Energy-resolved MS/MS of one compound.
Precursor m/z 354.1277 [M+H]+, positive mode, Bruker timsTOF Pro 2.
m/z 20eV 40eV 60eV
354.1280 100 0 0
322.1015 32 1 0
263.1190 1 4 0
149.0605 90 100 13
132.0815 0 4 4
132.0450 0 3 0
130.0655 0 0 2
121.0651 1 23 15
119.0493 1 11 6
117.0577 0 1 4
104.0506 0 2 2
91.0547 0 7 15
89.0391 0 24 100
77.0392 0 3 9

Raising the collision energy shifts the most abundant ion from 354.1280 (C19H20N3O2S+) to 89.0391 (C7H5+).
Candidate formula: C19H19N3O2S. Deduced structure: COCc1cccc(C(=O)Nc2nnc(-c3ccc(C)cc3C)s2)c1. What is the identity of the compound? N-[5-(2,4-dimethylphenyl)-1,3,4-thiadiazol-2-yl]-3-(methoxymethyl)benzamide.
